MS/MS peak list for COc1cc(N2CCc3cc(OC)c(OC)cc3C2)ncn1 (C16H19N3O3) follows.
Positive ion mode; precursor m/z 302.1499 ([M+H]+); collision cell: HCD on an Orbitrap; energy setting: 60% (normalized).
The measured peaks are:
LARGE (30-100%) | 138.0660 [C6H8N3O+],286.1187 [C15H16N3O3+]
MEDIUM (5-30%) | 146.0724,150.0669,161.0595 [C10H9O2+],162.0674 [C10H10O2+],258.1236 [C14H16N3O2+]
